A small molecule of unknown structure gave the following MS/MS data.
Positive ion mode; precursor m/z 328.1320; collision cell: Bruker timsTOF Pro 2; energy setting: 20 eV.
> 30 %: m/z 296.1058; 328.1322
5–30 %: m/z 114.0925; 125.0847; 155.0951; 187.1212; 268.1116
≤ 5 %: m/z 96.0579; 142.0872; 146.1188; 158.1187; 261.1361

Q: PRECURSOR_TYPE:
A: [M+H]+
Q: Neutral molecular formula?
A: C16H22ClNO4
Q: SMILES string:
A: COCC1CC(OC)CN1C(=O)COc1ccc(Cl)cc1C
